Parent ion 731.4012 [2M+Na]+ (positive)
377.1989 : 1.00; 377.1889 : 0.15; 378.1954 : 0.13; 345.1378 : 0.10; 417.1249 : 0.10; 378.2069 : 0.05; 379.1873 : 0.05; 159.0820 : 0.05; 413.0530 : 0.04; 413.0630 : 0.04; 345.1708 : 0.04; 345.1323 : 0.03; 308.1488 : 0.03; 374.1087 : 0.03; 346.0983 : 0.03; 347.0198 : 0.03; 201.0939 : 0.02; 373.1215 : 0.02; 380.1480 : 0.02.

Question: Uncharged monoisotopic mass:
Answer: 354.2056
Question: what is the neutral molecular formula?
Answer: C20H26N4O2
Question: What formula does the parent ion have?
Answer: C40H52N8NaO4+
Question: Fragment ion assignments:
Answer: 159.0820 C11H11O+
Question: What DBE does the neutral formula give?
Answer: 10
Question: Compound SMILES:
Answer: Cc1ccc(C2CC2)c(C(=O)NCC2CC(c3nncn3C)CC2O)c1
Question: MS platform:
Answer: Bruker timsTOF Pro 2
Question: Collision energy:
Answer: stepped 20/40/60 eV
Question: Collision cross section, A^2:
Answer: 262.1
